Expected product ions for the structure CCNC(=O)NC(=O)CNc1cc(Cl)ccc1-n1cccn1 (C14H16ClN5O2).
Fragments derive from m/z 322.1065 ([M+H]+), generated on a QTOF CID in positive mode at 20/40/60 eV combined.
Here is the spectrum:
129.0655: 7
144.0684: 8
163.0057: 5
165.0215: 13
166.0293: 34
170.0719: 15
171.0793: 24
177.0216: 6
179.0373: 26
189.0220: 15
191.0379: 8
192.0335: 9
193.0384: 14
206.0488: 100
277.0497: 74
CCS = 170.1
